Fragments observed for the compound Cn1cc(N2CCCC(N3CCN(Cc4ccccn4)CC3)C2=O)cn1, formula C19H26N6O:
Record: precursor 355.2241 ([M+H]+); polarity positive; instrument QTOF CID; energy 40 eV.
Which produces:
* 92.050 <5%>
* 93.058 <6%>
* 98.084 <3%>
* 133.077 <2%>
* 135.092 <16%>
* 138.116 <4%>
* 150.103 <100%>
* 175.111 <4%>
* 176.117 <2%>
* 178.098 <2%>
* 178.134 <3%>
* 179.106 <3%>
* 191.130 <9%>
* 219.125 <3%>
* 221.140 <6%>
* 230.165 <3%>
* 261.159 <2%>
* 355.224 <8%>
Ion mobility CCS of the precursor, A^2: 185.3
